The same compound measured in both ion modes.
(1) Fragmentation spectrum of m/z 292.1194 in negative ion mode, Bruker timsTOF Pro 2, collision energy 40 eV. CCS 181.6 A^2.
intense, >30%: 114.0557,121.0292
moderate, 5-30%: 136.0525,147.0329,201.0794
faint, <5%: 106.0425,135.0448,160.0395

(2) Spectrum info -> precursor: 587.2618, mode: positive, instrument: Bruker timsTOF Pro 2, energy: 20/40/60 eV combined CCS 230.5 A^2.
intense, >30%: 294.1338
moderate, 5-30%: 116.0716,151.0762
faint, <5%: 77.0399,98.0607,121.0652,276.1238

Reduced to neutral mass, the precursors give 293.1267 from 292.1194 as [M-H]-; 293.1273 from 587.2618 as [2M+H]+.
What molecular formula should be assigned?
C15H19NO5
What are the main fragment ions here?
from the [M-H]- precursor, 201.0794 C12H11NO2-, 147.0329 C8H5NO2-, 136.0525 C8H8O2-, 121.0292 C7H5O2-, 114.0557 C5H8NO2-
Which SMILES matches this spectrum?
COc1cccc(OC)c1CC(=O)N1CCC(C(=O)O)C1
